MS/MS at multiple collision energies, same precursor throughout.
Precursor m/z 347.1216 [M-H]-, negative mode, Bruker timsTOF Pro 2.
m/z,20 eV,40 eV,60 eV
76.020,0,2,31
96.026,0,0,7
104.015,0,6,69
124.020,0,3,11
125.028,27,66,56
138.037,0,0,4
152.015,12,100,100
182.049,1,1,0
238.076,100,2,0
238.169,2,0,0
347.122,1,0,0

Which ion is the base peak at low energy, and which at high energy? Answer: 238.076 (C11H11FN2O3-) and 152.015 (C7H3FNO2-), respectively.
{"fragments": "238.076 C11H11FN2O3-, 152.015 C7H3FNO2-, 125.028 C6H4FNO-, 124.020 C6H3FNO-, 104.015 C6H2NO-", "formula": "C18H18F2N2O3", "smiles": "CCC(=O)NCC(=O)Nc1ccc(OCc2cccc(F)c2)c(F)c1"}
